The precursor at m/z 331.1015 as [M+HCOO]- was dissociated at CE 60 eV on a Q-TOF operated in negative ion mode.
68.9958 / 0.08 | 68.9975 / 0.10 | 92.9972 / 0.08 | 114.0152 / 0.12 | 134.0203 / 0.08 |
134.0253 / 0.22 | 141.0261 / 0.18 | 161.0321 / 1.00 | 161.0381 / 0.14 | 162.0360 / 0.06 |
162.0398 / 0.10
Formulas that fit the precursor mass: C11H24Cl2N2S (-1.5 ppm), C12H13F3N4O (-3.0 ppm), C7H16F2N6O2S (+3.3 ppm), C10H15FN6OS (+7.3 ppm), C8H15N8O2P (-7.9 ppm); 37 CHNOPSFCl formulas within 10 ppm. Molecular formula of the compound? C12H13F3N4O. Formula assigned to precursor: C13H14F3N4O3-. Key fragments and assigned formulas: 161.0321 C6H4F3N2-, 141.0261 C6H3F2N2-, 68.9958 CF3-. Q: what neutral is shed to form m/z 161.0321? C7H10N2O3. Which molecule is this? 3-(2-cyano-2,2-dimethylethyl)-1-[4-(trifluoromethyl)pyridin-2-yl]urea. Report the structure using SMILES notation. CC(C)(C#N)CNC(=O)Nc1cc(C(F)(F)F)ccn1.
